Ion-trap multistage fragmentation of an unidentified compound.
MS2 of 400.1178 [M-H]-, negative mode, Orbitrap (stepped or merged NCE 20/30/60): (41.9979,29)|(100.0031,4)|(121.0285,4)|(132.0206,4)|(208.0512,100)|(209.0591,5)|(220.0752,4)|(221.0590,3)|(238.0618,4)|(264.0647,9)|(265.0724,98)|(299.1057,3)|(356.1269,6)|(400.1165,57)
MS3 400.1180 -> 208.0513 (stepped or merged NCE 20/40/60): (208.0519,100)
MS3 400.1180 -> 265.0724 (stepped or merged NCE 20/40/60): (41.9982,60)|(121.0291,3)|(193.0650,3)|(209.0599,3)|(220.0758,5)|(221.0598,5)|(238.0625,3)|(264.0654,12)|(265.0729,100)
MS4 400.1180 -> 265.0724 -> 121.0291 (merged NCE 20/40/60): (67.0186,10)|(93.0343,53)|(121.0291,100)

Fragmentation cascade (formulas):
C24H18NO5- -(C8H7O2)-> C16H11NO3-
{"formula": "C24H19NO5", "smiles": "c1cccc(COc2ccc3oc(-c4ccccc4)c(C(=O)NCC(=O)O)c3c2)c1"}
